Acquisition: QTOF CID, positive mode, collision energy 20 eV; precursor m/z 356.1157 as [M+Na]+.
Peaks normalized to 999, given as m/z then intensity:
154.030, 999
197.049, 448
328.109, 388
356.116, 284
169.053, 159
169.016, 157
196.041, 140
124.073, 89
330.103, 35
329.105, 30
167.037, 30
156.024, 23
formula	C15H19N5O2S
groups	amide; thioether; benzene ring
smiles	O=C(CSc1nnnn1-c1ccccc1C)NCC1CCCO1
